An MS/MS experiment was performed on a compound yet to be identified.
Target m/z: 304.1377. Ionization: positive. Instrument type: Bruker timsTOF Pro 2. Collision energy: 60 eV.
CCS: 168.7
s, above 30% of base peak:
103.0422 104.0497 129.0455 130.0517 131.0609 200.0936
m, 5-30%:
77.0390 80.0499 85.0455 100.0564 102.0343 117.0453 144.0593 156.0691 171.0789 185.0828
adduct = [M+H]+
formula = C15H15F2N5
groups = aniline nitrogen, benzene ring
smiles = Cc1nnc2c3ccccc3c(NC3CCC(F)(F)C3)nn12
